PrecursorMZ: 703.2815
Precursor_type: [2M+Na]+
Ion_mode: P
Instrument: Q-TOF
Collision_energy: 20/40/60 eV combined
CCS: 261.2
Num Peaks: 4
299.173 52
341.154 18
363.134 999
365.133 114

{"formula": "C16H24N2O4S", "name": "N-(cyclohexylmethyl)-2-[(1-methyl-2-oxo-1,2-dihydropyridin-4-yl)methanesulfonyl]acetamide", "smiles": "Cn1ccc(CS(=O)(=O)CC(=O)NCC2CCCCC2)cc1=O"}
